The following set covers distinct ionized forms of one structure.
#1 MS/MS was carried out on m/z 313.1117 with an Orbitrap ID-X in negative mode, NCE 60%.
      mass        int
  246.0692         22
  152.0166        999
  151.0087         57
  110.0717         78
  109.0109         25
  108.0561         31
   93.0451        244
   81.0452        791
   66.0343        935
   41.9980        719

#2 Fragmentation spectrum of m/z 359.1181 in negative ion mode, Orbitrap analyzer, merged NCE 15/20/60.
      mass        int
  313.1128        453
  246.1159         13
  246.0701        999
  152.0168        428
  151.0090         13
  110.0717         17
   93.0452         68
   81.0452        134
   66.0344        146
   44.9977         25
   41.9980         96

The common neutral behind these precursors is 314.1190 from 313.1117 as [M-H]-; 314.1199 from 359.1181 as [M+HCOO]-.
1. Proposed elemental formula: C16H18N4OS
2. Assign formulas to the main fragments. from the [M+HCOO]- precursor, 313.1128 C16H17N4OS-; 246.0701 C12H12N3OS-; 81.0452 C4H5N2-; 66.0344 C4H4N-; 41.9980 CNO-
3. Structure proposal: O=C(CC(c1ccsc1)n1cccc1)NCCc1cnc[nH]1
